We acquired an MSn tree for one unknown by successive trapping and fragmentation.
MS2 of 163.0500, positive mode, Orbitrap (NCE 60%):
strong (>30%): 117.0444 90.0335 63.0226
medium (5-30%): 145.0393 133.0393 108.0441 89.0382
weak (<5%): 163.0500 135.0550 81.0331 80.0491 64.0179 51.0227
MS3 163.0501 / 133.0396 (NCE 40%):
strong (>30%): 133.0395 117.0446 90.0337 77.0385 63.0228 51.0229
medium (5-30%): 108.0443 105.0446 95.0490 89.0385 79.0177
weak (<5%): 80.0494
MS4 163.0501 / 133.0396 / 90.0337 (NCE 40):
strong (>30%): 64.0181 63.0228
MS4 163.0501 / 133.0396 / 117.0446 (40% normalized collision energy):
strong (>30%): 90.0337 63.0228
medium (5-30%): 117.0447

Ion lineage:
C8H7N2O2+, minus CH2O gives C7H5N2O+, minus CHNO gives C6H4N+
C8H7N2O2+, minus CH2O gives C7H5N2O+, minus O gives C7H5N2+
adduct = [M+H]+
formula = C8H6N2O2
smiles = c1cc2cccnn2c1C(=O)O
